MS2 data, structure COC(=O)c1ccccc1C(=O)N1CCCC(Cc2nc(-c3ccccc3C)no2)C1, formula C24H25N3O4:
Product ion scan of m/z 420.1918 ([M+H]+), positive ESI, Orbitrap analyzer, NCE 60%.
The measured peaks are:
[95.049 23] C6H7O+
[116.049 23] C8H6N+
[133.028 100] C8H5O2+
[135.044 79] C8H7O2+
[160.039 73] C9H6NO2+
[163.039 999] C9H7O3+
[199.086 40] C12H11N2O+
